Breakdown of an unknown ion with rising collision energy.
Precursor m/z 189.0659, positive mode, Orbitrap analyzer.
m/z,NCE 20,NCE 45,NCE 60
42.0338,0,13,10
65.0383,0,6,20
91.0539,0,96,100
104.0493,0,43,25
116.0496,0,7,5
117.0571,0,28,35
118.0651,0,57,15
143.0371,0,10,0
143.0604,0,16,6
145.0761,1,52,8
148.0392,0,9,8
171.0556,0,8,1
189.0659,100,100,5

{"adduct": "[M+H]+", "fragments": "145.0761 C9H9N2+, 143.0604 C9H7N2+", "formula": "C10H8N2O2", "smiles": "c1(-n2ccnc2)ccc(C(=O)O)cc1", "name": "4-(1H-Imidazol-1-yl)benzoic acid"}
